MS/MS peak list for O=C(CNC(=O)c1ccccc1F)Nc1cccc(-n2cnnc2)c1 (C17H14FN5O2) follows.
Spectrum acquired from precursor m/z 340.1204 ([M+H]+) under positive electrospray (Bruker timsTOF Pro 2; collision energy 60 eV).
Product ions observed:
<peaks>
187.062:21;
173.083:15;
171.068:3;
161.083:12 [C8H9N4+];
160.075:7;
146.072:3;
145.064:3;
144.056:3 [C8H6N3+];
133.064:8;
123.025:100 [C7H4FO+];
104.050:4;
95.029:41 [C6H4F+];
92.050:7 [C6H6N+];
90.034:4;
75.023:6 [C6H3+];
74.015:4
</peaks>
